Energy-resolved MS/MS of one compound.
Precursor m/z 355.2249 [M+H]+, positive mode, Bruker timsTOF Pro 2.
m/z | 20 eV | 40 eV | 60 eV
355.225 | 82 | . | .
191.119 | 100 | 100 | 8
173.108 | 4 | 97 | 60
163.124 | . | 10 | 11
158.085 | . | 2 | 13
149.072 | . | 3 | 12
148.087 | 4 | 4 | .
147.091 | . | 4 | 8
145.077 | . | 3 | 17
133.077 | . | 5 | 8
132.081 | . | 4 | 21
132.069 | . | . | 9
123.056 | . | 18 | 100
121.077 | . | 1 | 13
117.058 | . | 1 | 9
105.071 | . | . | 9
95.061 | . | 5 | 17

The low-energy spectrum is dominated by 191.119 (C11H15N2O+), the high-energy spectrum by 123.056 (C6H7N2O+).
{"fragments": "191.119 C11H15N2O+, 173.108 C11H13N2+, 163.124 C10H15N2+, 158.085 C10H10N2+, 149.072 C8H9N2O+, 145.077 C9H9N2+, 132.081 C9H10N+, 123.056 C6H7N2O+", "formula": "C19H26N6O", "smiles": "Cn1cc(C(=O)N2CCCC2c2ccc(N)nn2)c(C2CCCCC2)n1"}
